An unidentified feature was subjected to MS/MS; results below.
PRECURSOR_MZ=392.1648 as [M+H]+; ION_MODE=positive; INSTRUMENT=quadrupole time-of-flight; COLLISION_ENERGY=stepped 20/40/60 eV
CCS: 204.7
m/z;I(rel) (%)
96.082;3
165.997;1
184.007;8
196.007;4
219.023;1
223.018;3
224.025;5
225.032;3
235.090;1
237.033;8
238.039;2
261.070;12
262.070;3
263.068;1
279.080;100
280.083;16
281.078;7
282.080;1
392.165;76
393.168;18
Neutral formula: C19H25N3O4S. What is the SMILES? Cc1c(C(=O)OCC(=O)NC(C)(C)C)sc2nc3n(c(=O)c12)CCCCC3.
